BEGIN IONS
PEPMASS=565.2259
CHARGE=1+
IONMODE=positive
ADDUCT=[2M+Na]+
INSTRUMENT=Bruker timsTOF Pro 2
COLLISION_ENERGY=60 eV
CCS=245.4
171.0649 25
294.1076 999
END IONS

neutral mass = 271.1182
formula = C12H13N7O
precursor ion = C24H26N14NaO2+
fragments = 294.1076 C12H13N7NaO+
smiles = n1c(C)cc(C)n2nc(C(=O)Nc3ccn(C)n3)nc12
